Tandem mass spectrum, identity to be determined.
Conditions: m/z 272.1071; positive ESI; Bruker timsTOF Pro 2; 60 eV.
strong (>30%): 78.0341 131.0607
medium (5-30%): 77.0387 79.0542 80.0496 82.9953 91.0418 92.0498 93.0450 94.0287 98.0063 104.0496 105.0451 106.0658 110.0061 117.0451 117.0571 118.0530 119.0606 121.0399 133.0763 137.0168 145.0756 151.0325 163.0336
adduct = [M+H]+
formula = C11H17N3O3S
smiles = CC1CN(c2ncccc2S(N)(=O)=O)CCCO1
